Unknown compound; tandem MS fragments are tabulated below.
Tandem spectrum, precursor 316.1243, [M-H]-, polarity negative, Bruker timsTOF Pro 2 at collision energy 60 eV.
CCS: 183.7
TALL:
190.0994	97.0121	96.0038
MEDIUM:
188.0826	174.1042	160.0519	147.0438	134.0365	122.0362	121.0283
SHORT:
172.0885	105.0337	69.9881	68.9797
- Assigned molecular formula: C15H19N5OS
- Which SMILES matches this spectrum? c1(C2CC2)nnsc1C(=O)Nc1cc(C2CCCCC2)[nH]n1
